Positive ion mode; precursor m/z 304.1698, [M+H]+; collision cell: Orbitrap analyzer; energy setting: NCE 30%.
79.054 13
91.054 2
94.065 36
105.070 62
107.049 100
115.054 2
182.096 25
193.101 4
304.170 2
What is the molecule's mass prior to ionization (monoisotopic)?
303.1623
Formula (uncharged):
C21H21NO
What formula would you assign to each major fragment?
182.096 C13H12N+, 107.049 C7H7O+, 105.070 C8H9+, 94.065 C6H8N+, 79.054 C6H7+
Functional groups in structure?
alcohol; aniline nitrogen; benzene ring
What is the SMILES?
C(C(O)c1ccccc1)C(Nc1ccccc1)c1ccccc1
